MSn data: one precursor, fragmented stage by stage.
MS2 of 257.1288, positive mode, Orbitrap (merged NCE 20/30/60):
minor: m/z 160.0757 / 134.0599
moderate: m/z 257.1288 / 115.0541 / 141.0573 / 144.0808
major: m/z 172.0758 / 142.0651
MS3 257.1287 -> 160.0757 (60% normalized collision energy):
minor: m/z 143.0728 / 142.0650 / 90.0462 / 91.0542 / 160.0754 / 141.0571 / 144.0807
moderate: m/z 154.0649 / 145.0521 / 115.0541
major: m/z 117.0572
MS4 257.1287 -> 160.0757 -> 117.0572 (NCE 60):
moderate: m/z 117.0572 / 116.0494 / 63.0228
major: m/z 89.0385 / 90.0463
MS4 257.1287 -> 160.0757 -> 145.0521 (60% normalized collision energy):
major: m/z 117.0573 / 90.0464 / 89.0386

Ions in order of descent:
C15H17N2O2+ -(C5H7NO)-> C10H10NO+ -(C2H3O)-> C8H7N+
C15H17N2O2+ -(C5H7NO)-> C10H10NO+ -(CH3)-> C9H7NO+
Adduct: [M+H]+
Formula: C15H16N2O2
Smiles: COc1ccc2cccnc2c1CNC(=O)C1CC1
